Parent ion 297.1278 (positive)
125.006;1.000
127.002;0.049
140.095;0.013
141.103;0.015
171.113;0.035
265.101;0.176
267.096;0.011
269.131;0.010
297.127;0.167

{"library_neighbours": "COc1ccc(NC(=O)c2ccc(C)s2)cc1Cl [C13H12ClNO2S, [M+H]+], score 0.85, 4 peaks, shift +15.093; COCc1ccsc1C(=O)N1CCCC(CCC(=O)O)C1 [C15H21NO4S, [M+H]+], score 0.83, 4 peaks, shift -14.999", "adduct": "[M+H]+", "neutral_mass": "296.1195", "formula": "C14H20N2O3S", "fragments": "265.101 C13H17N2O2S+; 171.113 C8H15N2O2+; 125.006 C6H5OS+", "smiles": "c1(C(=O)N2CCCN(CCOC)C(=O)C2)cscc1C", "name": "1-(2-methoxyethyl)-4-(4-methylthiophene-3-carbonyl)-1,4-diazepan-2-one", "instrument": "Bruker timsTOF Pro 2", "collision_energy": "20 eV", "ccs": "164.0"}
